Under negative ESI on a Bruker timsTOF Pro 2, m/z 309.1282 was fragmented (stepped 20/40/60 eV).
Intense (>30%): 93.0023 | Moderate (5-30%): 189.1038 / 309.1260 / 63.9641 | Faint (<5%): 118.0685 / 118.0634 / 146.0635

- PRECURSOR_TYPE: [M-H]-
- State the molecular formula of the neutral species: C15H22N2O3S
- Inferred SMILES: CCS(=O)(=O)C1CN(CC(=O)NCc2cccc(C)c2)C1
